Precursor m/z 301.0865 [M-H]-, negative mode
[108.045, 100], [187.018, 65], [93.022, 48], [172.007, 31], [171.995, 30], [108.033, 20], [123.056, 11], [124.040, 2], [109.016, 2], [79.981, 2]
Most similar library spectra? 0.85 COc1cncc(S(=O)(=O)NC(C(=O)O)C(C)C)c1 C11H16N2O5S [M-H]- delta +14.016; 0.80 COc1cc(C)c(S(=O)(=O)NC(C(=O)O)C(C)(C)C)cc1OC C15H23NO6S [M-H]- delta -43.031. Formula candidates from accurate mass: C12H18N2O5S (+0.4 ppm), C12H24ClFOS2 (-1.1 ppm), C11H21F2O3PS (+6.8 ppm), C11H21Cl2FN2O2 (-8.7 ppm); 56 CHNOPSFCl formulas within 10 ppm. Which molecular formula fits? C12H18N2O5S. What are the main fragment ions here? 187.018 C6H7N2O3S-; 172.007 C6H6NO3S-; 171.995 C5H4N2O3S-; 108.045 C6H6NO-. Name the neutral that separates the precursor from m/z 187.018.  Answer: C6H10O2. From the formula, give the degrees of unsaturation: 5. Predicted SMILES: COc1cncc(S(=O)(=O)NC(CC(C)C)C(=O)O)c1. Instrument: Bruker timsTOF Pro 2. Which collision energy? 40 eV. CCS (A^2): 163.7.
